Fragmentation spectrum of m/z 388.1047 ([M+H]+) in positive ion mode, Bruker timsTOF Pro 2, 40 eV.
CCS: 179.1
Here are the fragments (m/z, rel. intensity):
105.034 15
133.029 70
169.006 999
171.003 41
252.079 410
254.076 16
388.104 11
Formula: C17H17ClF3N3O2
Smiles: O=C(O)c1cccc(CN2CCC(n3ccc(C(F)(F)F)n3)CC2)c1Cl
